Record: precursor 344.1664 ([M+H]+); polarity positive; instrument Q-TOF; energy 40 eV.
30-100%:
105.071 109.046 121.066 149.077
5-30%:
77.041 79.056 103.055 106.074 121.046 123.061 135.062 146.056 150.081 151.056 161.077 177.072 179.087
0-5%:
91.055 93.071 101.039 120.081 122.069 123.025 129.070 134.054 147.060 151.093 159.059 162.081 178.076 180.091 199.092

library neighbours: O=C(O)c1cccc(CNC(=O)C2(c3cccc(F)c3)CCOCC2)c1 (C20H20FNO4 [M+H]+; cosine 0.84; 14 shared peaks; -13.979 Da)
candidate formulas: C17H23F2NO4 (-1.1 ppm), C15H26ClN5S (-1.8 ppm), C20H22FNO3 (+2.2 ppm), C15H31ClFNS2 (+6.0 ppm), C13H27FNO6P (+9.1 ppm); 46 CHNOPSFCl formulas within 10 ppm
formula: C20H22FNO3
fragments: 149.077 C10H10F+, 121.046 C8H6F+, 109.046 C7H6F+
smiles: O=C(NCc1cccc(CO)c1)C1(c2ccc(F)cc2)CCOCC1
